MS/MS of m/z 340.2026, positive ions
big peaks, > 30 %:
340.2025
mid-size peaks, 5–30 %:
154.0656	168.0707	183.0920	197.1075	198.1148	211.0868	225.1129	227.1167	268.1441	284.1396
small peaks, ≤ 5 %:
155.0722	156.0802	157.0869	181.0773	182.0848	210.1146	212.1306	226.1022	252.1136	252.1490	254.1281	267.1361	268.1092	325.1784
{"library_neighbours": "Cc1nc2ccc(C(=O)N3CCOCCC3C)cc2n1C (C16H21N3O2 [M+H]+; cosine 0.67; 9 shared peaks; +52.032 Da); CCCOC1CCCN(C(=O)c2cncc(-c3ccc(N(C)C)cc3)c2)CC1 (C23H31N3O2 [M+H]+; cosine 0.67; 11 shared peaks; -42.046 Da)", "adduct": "[M+H]+", "candidate_formulas": "C20H25N3O2 (+1.9 ppm), C17H26F5N (-9.5 ppm), C16H21N9 (+9.8 ppm); 29 CHNOPSFCl formulas within 10 ppm", "formula": "C20H25N3O2", "fragments": "284.1396 C16H18N3O2+, 268.1441 C16H18N3O+, 227.1167 C14H15N2O+, 211.0868 C13H11N2O+, 198.1148 C13H14N2+, 197.1075 C13H13N2+, 183.0920 C12H11N2+, 154.0656 C11H8N+", "rdbe": "10", "smiles": "CN(C)c1ccc(-c2cncc(C(=O)N3CCOCC3(C)C)c2)cc1", "instrument": "Bruker timsTOF Pro 2", "collision_energy": "stepped 20/40/60 eV", "ccs": "193.4"}
